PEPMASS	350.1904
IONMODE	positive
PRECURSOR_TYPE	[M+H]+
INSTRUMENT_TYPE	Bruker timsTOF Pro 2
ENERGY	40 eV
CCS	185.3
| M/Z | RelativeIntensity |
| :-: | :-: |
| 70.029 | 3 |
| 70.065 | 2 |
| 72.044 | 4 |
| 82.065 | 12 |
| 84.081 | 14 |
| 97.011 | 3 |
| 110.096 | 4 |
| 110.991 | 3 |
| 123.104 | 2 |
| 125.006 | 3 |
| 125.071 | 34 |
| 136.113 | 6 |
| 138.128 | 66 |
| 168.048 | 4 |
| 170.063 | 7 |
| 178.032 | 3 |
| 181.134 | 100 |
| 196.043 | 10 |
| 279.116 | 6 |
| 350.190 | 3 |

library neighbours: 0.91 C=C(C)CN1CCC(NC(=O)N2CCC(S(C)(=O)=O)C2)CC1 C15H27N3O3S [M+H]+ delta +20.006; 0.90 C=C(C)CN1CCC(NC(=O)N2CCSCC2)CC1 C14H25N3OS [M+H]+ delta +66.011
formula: C18H27N3O2S
fragments: 181.134 C10H17N2O+, 138.128 C9H16N+, 125.071 C6H9N2O+
diagnostic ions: 84.081 = tetrahydropyridinium (piperidine type)
smiles: C=C(C)CN1CCC(NC(=O)N2CCOC(c3cccs3)C2)CC1
